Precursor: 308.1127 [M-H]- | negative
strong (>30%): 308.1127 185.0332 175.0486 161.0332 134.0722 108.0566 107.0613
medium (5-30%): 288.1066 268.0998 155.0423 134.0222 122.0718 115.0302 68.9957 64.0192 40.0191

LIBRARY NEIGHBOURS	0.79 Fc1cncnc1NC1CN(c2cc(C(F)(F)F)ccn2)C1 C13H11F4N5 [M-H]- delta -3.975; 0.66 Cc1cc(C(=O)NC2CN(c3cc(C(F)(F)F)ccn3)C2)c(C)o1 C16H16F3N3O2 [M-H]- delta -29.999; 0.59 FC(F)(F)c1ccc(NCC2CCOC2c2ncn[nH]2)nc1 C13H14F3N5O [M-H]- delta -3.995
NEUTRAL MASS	309.1201
FORMULA	C14H14F3N5
PRECURSOR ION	C14H13F3N5-
SMILES	Cc1cc(NC2CN(c3cc(C(F)(F)F)ccn3)C2)ncn1
INSTRUMENT	Orbitrap ID-X, MSn scans merged into one pseudo-MS2
COLLISION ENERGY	merged NCE 20/30/40/60
